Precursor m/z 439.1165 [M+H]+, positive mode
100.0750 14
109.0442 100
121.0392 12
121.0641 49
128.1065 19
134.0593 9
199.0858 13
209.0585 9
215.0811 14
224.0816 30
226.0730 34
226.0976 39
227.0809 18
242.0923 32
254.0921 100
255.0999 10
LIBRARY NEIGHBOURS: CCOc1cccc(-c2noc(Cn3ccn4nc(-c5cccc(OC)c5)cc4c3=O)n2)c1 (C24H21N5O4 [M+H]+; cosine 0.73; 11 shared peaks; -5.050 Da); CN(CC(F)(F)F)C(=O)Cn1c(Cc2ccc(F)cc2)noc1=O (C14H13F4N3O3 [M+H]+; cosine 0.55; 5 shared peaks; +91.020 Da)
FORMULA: C22H19ClN4O4
FRAGMENTS: 254.0921 C14H12N3O2+; 242.0923 C13H12N3O2+; 226.0976 C13H12N3O+; 224.0816 C13H10N3O+
SMILES: COc1ccc(-c2cc3c(=O)n(CC(=O)Nc4cc(Cl)ccc4OC)ccn3n2)cc1
INSTRUMENT: Orbitrap ID-X
COLLISION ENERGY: NCE 60%
